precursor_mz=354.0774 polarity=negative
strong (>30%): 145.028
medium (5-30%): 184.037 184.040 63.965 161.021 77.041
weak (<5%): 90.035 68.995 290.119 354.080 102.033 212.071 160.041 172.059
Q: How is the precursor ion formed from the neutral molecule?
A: [M-H]-
Q: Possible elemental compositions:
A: C7H14F5N7O2S (-0.9 ppm), C17H16F3NO2S (-2.0 ppm), C12H19FNO8P (+4.1 ppm), C12H20ClFN3O4P (-4.9 ppm), C22H14ClN3 (-8.3 ppm); 112 CHNOPSFCl formulas within 10 ppm
Q: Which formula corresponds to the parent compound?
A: C17H16F3NO2S
Q: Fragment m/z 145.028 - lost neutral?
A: C10H11NO2S
Q: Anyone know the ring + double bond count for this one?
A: 9
Q: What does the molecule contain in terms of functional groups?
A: sulfonamide; benzene ring; trifluoromethyl
Q: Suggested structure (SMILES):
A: O=S(=O)(NC(c1ccccc1)C1CC1)c1ccccc1C(F)(F)F
Q: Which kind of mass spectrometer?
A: Bruker timsTOF Pro 2
Q: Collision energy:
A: 40 eV
Q: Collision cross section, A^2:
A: 170.9
